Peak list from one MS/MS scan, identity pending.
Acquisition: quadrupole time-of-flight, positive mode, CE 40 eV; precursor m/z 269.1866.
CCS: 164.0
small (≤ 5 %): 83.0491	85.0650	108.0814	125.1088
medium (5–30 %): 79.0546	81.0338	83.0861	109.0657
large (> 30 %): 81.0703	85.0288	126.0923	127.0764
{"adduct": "[M+H]+", "formula": "C14H24N2O3", "name": "3-[3-(oxolan-2-yl)propanamido]cyclohexane-1-carboxamide", "smiles": "NC(=O)C1CCCC(NC(=O)CCC2CCCO2)C1"}
